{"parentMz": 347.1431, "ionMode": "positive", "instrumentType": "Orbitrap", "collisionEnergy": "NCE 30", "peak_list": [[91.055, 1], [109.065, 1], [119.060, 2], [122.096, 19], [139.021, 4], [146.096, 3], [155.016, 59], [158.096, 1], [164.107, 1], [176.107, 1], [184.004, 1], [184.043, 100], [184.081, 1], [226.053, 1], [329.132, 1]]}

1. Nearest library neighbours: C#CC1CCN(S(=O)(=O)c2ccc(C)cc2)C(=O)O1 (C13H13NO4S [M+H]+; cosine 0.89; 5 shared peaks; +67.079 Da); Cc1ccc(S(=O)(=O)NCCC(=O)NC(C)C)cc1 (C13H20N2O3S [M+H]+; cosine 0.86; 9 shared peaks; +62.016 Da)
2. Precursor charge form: [M+H]+
3. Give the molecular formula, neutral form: C18H22N2O3S
4. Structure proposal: Cc1ccc(S(=O)(=O)NCCC(=O)Nc2c(C)cccc2C)cc1
